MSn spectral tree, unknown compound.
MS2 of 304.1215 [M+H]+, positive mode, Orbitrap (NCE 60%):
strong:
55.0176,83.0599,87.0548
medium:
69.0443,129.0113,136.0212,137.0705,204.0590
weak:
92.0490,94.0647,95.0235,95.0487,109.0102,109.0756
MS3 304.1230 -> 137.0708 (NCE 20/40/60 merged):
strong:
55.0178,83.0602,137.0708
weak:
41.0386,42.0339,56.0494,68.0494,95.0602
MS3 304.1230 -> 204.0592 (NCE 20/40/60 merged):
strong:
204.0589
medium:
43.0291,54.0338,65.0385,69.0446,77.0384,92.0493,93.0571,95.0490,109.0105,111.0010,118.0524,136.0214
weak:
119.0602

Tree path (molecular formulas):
C14H18N5OS+ -(C7H9N3S)-> C7H9N2O+
C14H18N5OS+ -(C4H8N2O)-> C10H10N3S+
Suggest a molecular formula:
C14H17N5OS
Write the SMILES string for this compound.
Cc1cnn(CCC(=O)NNC(=S)Nc2ccccc2)c1
